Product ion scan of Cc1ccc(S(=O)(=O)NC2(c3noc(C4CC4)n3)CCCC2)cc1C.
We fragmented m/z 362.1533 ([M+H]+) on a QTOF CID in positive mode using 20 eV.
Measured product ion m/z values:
[177.1032,1.00]
[252.1058,0.46]
[169.0327,0.09]
[109.0772,0.07]
[186.0593,0.04]
[362.1542,0.03]
[105.0709,0.02]
Collision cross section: 185.5
